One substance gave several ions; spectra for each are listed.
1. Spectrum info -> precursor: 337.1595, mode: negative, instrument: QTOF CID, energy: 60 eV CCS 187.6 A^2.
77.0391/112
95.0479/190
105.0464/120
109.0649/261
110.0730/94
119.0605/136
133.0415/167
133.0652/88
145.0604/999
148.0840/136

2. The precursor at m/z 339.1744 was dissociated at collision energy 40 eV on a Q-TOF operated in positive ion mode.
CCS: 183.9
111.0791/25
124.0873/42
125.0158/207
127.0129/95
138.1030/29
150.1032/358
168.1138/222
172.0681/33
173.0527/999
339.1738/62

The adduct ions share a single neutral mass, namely 338.1668 from 337.1595 as [M-H]-, 338.1671 from 339.1744 as [M+H]+.
Question: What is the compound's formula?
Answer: C15H20F2N6O
Question: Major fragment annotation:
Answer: from the [M+H]+ precursor, 173.0527 C7H7F2N2O+, 172.0681 C7H8F2N3+, 124.0873 C6H10N3+
Question: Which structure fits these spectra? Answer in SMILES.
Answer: CCc1nc2n(n1)CC(NC(=O)c1cn(CC(F)F)nc1C)CC2
